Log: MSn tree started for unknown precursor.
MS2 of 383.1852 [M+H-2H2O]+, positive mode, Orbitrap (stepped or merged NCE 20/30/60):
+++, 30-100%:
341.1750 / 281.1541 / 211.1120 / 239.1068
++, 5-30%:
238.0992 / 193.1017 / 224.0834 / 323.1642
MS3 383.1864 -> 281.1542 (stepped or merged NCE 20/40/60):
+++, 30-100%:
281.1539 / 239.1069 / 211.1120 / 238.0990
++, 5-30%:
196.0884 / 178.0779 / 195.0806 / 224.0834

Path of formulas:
C23H27O5+ -(C4H6O3)-> C19H21O2+
1. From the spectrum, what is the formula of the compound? C23H30O7
2. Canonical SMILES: COC(=O)C1(C)CCC(=O)C2(C)c3c(O)cc(C(C)C)cc3C(O)C(OC(C)=O)C12
